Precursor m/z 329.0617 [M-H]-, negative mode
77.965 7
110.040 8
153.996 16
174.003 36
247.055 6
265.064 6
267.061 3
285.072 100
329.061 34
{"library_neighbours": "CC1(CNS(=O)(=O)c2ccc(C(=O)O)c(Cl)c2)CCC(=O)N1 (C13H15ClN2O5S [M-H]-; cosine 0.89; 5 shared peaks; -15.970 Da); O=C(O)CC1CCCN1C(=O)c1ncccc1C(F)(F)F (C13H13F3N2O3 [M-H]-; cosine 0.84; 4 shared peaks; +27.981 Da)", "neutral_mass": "330.0686", "formula": "C13H15FN2O5S", "fragments": "285.072 C12H14FN2O3S-, 267.061 C12H12FN2O2S-, 265.064 C12H13N2O3S-, 247.055 C12H11N2O2S-, 174.003 C6H5FNO2S-, 153.996 C6H4NO2S-, 77.965 NO2S-", "groups": "carboxylic acid; amide; sulfonamide; benzene ring; aryl fluoride", "smiles": "C1C(NS(=O)(=O)c2ccc(C(=O)O)cc2F)CCC1C(N)=O", "name": "rac-4-{[(1R,3S)-3-carbamoylcyclopentyl]sulfamoyl}-3-fluorobenzoic acid", "instrument": "Bruker timsTOF Pro 2", "collision_energy": "stepped 20/40/60 eV", "ccs": "171.7"}
